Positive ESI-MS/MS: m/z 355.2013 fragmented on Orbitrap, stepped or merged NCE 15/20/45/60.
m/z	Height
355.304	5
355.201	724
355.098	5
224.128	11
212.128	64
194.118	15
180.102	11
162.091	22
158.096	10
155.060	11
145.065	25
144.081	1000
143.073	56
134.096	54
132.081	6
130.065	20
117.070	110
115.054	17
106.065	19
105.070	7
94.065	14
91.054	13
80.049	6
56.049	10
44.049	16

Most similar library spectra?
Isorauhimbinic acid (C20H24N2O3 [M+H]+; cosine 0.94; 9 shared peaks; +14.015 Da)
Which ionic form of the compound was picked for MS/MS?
[M+H]+
Proposed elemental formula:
C21H26N2O3
What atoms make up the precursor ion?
C21H27N2O3+
Top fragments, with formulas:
212.128 C11H18NO3+; 144.081 C10H10N+; 143.073 C10H9N+; 134.096 C9H12N+; 117.070 C9H9+
Class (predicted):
Alkaloids and derivatives > Yohimbine alkaloids
Can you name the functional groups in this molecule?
ester; alcohol; methoxy; tertiary amine; benzene ring; indole; piperidine
Output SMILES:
COC(=O)C1C(O)CCC2CN3CCc4c([nH]c5ccccc45)C3CC21
Common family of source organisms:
Apocynaceae
